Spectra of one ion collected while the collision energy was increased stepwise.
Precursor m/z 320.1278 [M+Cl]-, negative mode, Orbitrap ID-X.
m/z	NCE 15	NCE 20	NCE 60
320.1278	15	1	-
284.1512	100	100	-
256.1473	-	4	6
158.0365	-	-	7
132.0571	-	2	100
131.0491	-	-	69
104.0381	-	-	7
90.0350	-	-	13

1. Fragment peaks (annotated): 284.1512 C15H18N5O-; 90.0350 C6H4N-
2. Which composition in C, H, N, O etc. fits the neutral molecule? C15H19N5O
3. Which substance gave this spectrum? 2-CYCLOHEXYL-N-[3-(1H-1,2,3,4-TETRAAZOL-1-YL)PHENYL]ACETAMIDE
4. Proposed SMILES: O=C(CC1CCCCC1)Nc1cccc(-n2cnnn2)c1
